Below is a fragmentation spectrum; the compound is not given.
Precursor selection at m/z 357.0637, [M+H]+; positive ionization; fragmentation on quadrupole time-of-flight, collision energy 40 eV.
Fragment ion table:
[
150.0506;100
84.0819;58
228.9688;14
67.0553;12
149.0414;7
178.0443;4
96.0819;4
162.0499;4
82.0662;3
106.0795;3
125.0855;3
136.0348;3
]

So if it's [M+H]+, the molecule itself is 357.0637 - 1.0073 = 356.0564 Da.
The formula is C15H21BrN2OS (+1.8 ppm, RDBE 6).
Given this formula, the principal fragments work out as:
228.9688 C9H10BrS+, loss of C6H12N2O
178.0443 C10H10OS+, loss of C5H12BrN2
150.0506 C9H10S+, loss of C6H12BrN2O
149.0414 C9H9S+, loss of C6H13BrN2O
96.0819 C6H10N+, loss of C9H12BrNOS
84.0819 C5H10N+, loss of C10H12BrNOS
67.0553 C5H7+, loss of C10H15BrN2OS
These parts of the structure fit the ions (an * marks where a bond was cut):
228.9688 *CSc1cc(C)c(Br)cc1C
178.0443 *C(=O)CSc1cc(C)c(*)cc1C
150.0506 *CSc1cc(C)c(*)cc1C
149.0414 *CSc1cc(C)c(*)cc1C
Annotation: C(Sc1cc(C)c(Br)cc1C)C(=O)NCC(N)C1CC1, C15H21BrN2OS
